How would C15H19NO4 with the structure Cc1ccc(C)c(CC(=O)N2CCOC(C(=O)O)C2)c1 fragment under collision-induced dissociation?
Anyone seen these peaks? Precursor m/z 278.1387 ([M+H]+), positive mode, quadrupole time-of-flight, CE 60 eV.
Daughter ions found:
	77.039, Intensität 22
	86.060, Intensität 9
	91.055, Intensität 77
	103.055, Intensität 19
	104.062, Intensität 21
	115.054, Intensität 9
	117.071, Intensität 20
	119.086, Intensität 100
CCS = 162.3
